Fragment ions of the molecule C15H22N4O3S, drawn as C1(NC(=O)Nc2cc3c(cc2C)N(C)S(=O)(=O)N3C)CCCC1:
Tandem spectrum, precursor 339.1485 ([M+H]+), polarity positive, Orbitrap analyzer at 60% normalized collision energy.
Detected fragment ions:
strong (>30%): 121.076 [C7H9N2+] 123.091 135.091 [C8H11N2+] 136.099 [C8H12N2+] 148.087 [C8H10N3+] 149.094 [C8H11N3+]
medium (5-30%): 69.070 [C5H9+] 86.096 [C5H12N+] 109.076 [C6H9N2+] 110.060 [C6H8NO+] 145.076 [C9H9N2+] 146.084 [C9H10N2+] 147.091 [C9H11N2+] 162.102 [C9H12N3+] 174.066 [C9H8N3O+] 226.064 [C9H12N3O2S+]
